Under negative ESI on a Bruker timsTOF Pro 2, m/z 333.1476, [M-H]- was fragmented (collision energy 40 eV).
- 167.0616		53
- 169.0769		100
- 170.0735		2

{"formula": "C18H18N6O", "fragments": "169.0769 C11H9N2-; 167.0616 C11H7N2-", "smiles": "O=C(Nc1cccnc1-c1ccccc1)NC1CCc2ncnn2C1", "name": "1-(2-phenylpyridin-3-yl)-3-{5H,6H,7H,8H-[1,2,4]triazolo[1,5-a]pyridin-6-yl}urea"}
